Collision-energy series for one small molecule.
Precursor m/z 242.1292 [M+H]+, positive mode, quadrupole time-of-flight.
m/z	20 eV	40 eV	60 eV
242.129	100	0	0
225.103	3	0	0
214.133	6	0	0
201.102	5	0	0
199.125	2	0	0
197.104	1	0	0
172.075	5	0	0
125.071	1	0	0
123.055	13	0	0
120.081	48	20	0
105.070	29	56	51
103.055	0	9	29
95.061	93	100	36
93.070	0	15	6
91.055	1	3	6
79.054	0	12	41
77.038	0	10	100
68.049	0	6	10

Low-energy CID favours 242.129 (C14H16N3O+), whereas high-energy CID favours 77.038 (C6H5+).
Question: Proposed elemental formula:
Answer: C14H15N3O
Question: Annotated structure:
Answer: N(Cc1cccc(C)c1)C(=O)c1cnc(C)cn1
